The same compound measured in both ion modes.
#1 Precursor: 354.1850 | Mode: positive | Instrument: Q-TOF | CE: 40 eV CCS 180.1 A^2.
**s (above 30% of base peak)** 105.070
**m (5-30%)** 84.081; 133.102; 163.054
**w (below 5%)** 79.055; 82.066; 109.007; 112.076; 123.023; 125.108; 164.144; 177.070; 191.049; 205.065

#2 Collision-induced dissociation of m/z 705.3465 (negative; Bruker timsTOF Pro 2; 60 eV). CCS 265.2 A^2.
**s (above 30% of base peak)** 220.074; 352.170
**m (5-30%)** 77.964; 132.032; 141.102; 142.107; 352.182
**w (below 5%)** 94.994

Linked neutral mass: 353.1777 from 354.1850 as [M+H]+; 353.1769 from 705.3465 as [2M-H]-
formula: C17H27N3O3S
fragments: from the [M+H]+ precursor, 163.054 C5H11N2O2S+; 133.102 C10H13+; 105.070 C8H9+; 84.081 C5H10N+; 82.066 C5H8N+
smiles: Cc1ccccc1CC(C)N(C)C(=O)C1CCN(S(N)(=O)=O)CC1
name: N-methyl-N-[1-(2-methylphenyl)propan-2-yl]-1-sulfamoylpiperidine-4-carboxamide
